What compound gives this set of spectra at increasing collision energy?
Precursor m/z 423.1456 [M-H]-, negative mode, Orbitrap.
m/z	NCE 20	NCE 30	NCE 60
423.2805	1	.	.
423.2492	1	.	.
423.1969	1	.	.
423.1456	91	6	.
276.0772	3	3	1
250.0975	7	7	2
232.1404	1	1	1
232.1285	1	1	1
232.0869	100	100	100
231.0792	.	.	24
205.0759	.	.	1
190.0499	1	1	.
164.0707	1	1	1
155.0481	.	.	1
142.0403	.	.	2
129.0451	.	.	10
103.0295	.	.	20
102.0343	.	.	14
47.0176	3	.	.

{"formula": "C25H20N4O3", "name": "ETHYL 3-[2-PHENYL-4-(PYRIDIN-4-YL)PYRIMIDINE-5-AMIDO]BENZOATE", "smiles": "O=C(OCC)c1cccc(NC(=O)c2cnc(-c3ccccc3)nc2-c2ccncc2)c1"}
